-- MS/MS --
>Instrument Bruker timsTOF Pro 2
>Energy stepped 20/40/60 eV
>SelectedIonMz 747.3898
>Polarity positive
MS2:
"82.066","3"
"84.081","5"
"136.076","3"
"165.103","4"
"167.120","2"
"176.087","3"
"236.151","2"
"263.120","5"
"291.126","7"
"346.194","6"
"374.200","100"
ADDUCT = [2M+H]+
FORMULA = C19H24FN5O2
RDBE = 10
SMILES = Cc1c(C(=O)N2CCOC(c3ccccc3F)C2)nnn1C1CCNCC1
